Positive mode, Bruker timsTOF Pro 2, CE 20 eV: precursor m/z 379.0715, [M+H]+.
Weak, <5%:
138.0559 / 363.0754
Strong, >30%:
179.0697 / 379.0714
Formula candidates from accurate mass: C13H8F2N8O4 (+1.5 ppm), C15H14N4O6S (+2.2 ppm), C13H11ClF4N6O (+6.1 ppm); 182 CHNOPSFCl formulas within 10 ppm. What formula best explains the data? C15H14N4O6S. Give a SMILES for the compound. c1c(C)oc(C)c1-c1nnc(NS(=O)(=O)c2ccc([N+](=O)[O-])cc2C)o1.
